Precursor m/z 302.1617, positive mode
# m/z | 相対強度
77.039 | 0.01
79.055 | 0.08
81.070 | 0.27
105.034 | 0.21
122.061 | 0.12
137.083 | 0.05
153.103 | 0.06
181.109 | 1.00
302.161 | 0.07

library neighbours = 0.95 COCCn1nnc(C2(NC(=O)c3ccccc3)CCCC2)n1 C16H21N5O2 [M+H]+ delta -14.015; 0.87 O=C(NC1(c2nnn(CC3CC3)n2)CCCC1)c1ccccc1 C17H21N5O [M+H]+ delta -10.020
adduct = [M+H]+
candidate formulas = C9H25Cl2N7 (-1.4 ppm), C15H19N5O2 (+1.8 ppm), C8H24FN7S2 (+8.5 ppm), C9H24ClN5O4 (+9.1 ppm), C12H23N5O2S (-9.4 ppm); 23 CHNOPSFCl formulas within 10 ppm
formula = C15H19N5O2
fragments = 181.109 C8H13N4O+, 137.083 C6H9N4+, 122.061 C7H8NO+, 105.034 C7H5O+, 79.055 C6H7+
smiles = O=C(NC1(c2nnn(CCO)n2)CCCC1)c1ccccc1
instrument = Bruker timsTOF Pro 2
collision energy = 20 eV
ccs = 171.3
